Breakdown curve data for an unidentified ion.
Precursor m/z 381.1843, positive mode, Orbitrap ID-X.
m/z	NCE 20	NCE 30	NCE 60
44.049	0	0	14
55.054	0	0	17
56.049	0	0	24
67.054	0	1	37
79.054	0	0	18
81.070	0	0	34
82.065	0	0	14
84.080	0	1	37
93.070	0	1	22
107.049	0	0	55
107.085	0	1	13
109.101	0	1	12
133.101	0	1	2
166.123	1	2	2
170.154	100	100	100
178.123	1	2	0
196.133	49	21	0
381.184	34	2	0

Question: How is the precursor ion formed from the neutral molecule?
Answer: [M+H]+
Question: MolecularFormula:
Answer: C19H28N2O4S
Question: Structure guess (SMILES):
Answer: CS(=O)(=O)c1ccc(CNC(=O)N2CCC(C3CCOCC3)CC2)cc1
